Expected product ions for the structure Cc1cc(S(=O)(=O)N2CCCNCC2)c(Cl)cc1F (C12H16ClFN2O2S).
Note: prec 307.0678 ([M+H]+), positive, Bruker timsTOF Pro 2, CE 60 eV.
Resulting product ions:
strong (>30%): 99.093 [C5H11N2+] 143.007
medium (5-30%): 85.077 [C4H9N2+] 107.030 [C7H4F+] 108.037 [C7H5F+] 116.991 131.007
weak (<5%): 68.051 [C4H6N+] 70.067 [C4H8N+] 83.030 159.002
Collision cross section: 165.5
